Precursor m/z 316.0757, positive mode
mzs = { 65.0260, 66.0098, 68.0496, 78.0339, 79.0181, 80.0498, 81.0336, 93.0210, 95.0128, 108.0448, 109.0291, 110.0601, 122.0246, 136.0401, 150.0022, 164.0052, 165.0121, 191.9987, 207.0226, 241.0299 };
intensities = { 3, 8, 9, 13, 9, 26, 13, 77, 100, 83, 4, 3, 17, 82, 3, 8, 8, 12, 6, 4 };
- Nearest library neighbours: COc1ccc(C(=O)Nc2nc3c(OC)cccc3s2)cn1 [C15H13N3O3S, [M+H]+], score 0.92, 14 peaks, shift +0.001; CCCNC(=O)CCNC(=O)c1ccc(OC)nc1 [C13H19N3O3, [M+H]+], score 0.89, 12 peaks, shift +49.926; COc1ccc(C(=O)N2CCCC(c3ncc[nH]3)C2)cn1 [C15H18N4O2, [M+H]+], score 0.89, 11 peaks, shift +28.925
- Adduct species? [M+H]+
- What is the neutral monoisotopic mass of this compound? 315.0678
- Candidate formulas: C8H19ClN5O2PS (-0.4 ppm), C15H13N3O3S (+2.1 ppm), C14H18ClNO3S (-3.7 ppm); 62 CHNOPSFCl formulas within 10 ppm
- Top-ranked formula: C15H13N3O3S
- Assigned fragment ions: 136.0401 C7H6NO2+; 108.0448 C6H6NO+; 93.0210 C5H3NO+
- Best-matching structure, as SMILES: COc1ccc2nc(NC(=O)c3ccc(OC)nc3)sc2c1
- Which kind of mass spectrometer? Bruker timsTOF Pro 2
- Collision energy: 60 eV
- CCS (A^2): 171.9
